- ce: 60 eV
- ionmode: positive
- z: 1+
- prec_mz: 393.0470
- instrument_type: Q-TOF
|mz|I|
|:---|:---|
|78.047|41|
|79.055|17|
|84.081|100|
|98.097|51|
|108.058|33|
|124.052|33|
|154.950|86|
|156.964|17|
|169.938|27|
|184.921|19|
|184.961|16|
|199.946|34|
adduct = [M+H]+
neutral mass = 392.0405
precursor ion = C14H22BrN2O4S+
fragments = 199.946 C7H5BrO2+; 156.964 C6H6Br+; 154.950 C6H4Br+; 108.058 C7H8O+; 98.097 C6H12N+; 84.081 C5H10N+; 79.055 C6H7+; 78.047 C6H6+
diagnostic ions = 84.081 = tetrahydropyridinium (piperidine type)
formula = C14H21BrN2O4S
rdbe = 5
groups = methoxy, secondary amine, sulfonamide, benzene ring, piperidine, aryl bromide
name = 5-bromo-2,4-dimethoxy-N-[(piperidin-2-yl)methyl]benzene-1-sulfonamide
smiles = COc1cc(OC)c(S(=O)(=O)NCC2CCCCN2)cc1Br
